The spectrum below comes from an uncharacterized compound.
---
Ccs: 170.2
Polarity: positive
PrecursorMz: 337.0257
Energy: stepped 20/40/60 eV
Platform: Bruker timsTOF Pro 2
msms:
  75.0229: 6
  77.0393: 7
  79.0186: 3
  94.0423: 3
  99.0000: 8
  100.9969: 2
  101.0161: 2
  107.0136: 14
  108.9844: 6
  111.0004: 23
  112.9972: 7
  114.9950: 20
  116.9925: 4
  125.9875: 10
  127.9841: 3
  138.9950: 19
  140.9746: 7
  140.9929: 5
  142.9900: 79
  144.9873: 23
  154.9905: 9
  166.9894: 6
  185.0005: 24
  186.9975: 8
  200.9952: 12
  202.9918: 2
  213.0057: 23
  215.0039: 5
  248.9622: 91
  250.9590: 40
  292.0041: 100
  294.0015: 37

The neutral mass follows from [M+H]+ as 337.0257 - 1.0073 = 336.0184 Da.
10 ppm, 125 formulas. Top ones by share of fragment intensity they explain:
C9H7ClF2N6O4 -0.3 ppm, 87%
C11H13ClN2O6S +0.4 ppm, 87%
C10H13N2O7PS +0.9 ppm, 87%
C12H8F4N2O3S -2.2 ppm, 87%
Candidates C11H13ClN2O6S and C9H7ClF2N6O4 share identical fragment coverage; final call C11H13ClN2O6S (+0.4 ppm, RDBE 6).
Fragment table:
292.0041 C10H11ClNO5S+, loss of formamide (or NH3 + CO) (CH3NO)
248.9622 C8H6ClO5S+, loss of C3H8N2O
185.0005 C8H6ClO3+, loss of C3H8N2O3S
138.9950 C7H4ClO+, loss of C4H10N2O5S
99.0000 C5H4Cl+, loss of C6H10N2O6S
Interpreted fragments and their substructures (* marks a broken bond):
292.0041 *CN(C)S(=O)(=O)c1ccc(OCC(=O)O)c(Cl)c1
248.9622 *S(=O)(=O)c1ccc(OCC(=O)O)c(Cl)c1
185.0005 *c1ccc(OCC(=O)O)c(Cl)c1
138.9950 *COc1ccc(*)cc1Cl
Verdict: O=C(O)COc1ccc(S(=O)(=O)N(C)CC(N)=O)cc1Cl (formula C11H13ClN2O6S).
